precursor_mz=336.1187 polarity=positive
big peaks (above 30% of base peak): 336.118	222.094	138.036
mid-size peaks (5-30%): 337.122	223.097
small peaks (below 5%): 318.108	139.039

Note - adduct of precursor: [M+H]+
Formulas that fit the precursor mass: C18H22ClNOS (+1.1 ppm), C13H17ClF3N5 (-3.1 ppm), C16H18FN3O2S (+3.1 ppm), C11H16F3N7S (-7.7 ppm); 69 CHNOPSFCl formulas within 10 ppm
Based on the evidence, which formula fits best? C16H18FN3O2S
Precursor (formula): C16H19FN3O2S+
Rings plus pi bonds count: 9
Suggested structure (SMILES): Cc1cnc(NC(=O)c2ccc(NC(=O)CC(C)C)c(F)c2)s1
MS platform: Bruker timsTOF Pro 2
Collision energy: 20 eV
Collision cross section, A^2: 187.7
